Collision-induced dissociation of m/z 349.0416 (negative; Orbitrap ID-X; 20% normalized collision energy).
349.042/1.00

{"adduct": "[M-H]-", "formula": "C16H15ClN2O3S", "rdbe": "10"}
